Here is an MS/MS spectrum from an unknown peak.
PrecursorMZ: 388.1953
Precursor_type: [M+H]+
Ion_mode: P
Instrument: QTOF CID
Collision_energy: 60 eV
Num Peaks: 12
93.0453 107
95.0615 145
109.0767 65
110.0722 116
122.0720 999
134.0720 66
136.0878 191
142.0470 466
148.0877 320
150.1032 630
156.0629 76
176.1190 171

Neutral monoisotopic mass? 387.1871. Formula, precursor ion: C20H24F2N5O+. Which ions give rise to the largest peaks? 156.0629 C8H8F2N+, 142.0470 C7H6F2N+. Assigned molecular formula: C20H23F2N5O. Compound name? 1-(2,6-difluorophenyl)-3-[4-(6-methylpyridazin-3-yl)-1,4-diazepan-1-yl]pyrrolidin-2-one. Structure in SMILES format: Cc1ccc(N2CCCN(C3CCN(c4c(F)cccc4F)C3=O)CC2)nn1.
